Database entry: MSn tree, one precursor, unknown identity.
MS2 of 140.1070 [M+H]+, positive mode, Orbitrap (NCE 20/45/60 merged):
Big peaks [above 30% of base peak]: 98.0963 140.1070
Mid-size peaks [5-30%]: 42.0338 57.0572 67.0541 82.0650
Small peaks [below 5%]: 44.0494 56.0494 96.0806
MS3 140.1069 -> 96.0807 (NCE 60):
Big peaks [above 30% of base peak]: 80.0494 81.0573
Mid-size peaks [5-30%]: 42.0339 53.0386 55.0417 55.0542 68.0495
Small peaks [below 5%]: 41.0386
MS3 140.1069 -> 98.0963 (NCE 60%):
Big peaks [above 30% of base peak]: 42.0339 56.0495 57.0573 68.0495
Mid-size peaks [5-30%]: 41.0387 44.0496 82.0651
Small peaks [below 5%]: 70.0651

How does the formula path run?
C8H14NO+ -(C2H4O)-> C6H10N+
C8H14NO+ -(C2H2O)-> C6H12N+
- Give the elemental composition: C8H13NO
- Class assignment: Alkaloids and derivatives / Tropane alkaloids
- Predicted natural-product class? Alkaloids / Lysine alkaloids
- Proposed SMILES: N1(C)C2CCC1CC(=O)C2
- Proposed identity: (1R,5S)-8-methyl-8-azabicyclo[3.2.1]octan-3-one
- Which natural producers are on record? Hyoscyamus albus, Datura stramonium, Brugmansia arborea, Hyoscyamus niger and others
